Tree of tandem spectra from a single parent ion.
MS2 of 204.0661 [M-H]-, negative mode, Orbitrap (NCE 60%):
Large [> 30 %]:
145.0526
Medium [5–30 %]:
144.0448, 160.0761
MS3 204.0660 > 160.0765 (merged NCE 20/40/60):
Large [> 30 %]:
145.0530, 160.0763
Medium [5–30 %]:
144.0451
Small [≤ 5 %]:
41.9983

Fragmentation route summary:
C11H10NO3- -(CO2)-> C10H10NO-
- Molecular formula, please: C11H11NO3
- Enter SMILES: CC1(C)C(=O)Nc2cc(C(=O)O)ccc21
